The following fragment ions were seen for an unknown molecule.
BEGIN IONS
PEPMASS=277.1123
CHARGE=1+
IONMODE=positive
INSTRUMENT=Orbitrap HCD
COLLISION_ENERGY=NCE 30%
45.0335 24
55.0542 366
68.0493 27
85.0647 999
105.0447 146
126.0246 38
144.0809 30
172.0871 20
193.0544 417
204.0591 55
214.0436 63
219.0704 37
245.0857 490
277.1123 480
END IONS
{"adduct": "[M+H]+", "neutral_mass": "276.1045", "fragments": "245.0857 C12H13N4S+, 219.0704 C10H11N4S+, 214.0436 C11H8N3S+, 204.0591 C10H10N3S+, 193.0544 C8H9N4S+, 126.0246 C5H6N2S+, 85.0647 C5H9O+, 55.0542 C4H7+", "formula": "C13H16N4OS", "rdbe": "8", "groups": "methoxy; aniline nitrogen; pyridine", "smiles": "COC1CC(N(C)c2nnc(-c3ccccn3)s2)C1"}
